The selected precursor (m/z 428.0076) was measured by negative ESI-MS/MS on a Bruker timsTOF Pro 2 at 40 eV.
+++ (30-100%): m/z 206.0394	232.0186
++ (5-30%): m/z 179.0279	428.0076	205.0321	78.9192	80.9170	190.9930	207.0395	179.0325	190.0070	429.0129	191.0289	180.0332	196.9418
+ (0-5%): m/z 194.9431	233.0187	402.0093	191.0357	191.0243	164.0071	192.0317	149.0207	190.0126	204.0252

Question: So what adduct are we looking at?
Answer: [M-H]-
Question: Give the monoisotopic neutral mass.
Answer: 429.0147
Question: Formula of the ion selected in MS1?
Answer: C19H15BrN3O2S-
Question: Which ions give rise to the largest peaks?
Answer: 232.0186 C10H6N3O2S-, 206.0394 C9H8N3OS-, 191.0289 C9H7N2OS-, 179.0279 C8H7N2OS-, 78.9192 Br-
Question: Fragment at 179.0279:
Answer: C8H7N2OS-
Question: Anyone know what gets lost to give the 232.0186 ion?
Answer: C9H9Br
Question: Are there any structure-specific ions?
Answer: 78.9192 = bromide
Question: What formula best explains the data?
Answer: C19H16BrN3O2S
Question: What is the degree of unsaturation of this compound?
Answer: 13
Question: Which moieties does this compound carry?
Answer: amide; benzene ring; thiazole; aryl bromide
Question: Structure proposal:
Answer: CC(=O)Nc1ccc2nc(NC(=O)C3(c4ccc(Br)cc4)CC3)sc2c1
